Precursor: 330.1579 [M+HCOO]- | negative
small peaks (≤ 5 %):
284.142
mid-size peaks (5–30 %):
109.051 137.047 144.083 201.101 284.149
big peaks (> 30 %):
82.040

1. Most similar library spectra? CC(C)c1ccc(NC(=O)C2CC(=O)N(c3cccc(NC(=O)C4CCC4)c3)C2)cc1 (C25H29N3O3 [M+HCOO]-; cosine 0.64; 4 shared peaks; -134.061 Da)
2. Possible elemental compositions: C15H19N5O (+2.6 ppm), C10H25FN3O3P (-7.2 ppm), C12H25F2NO2S (+8.0 ppm); 14 CHNOPSFCl formulas within 10 ppm
3. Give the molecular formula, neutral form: C15H19N5O
4. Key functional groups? urea; benzene ring
5. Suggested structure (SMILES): c1cccc(C2CC(NC(=O)NCc3ncnn3C)C2)c1
6. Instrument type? Bruker timsTOF Pro 2
7. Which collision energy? 40 eV
8. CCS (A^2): 184.6
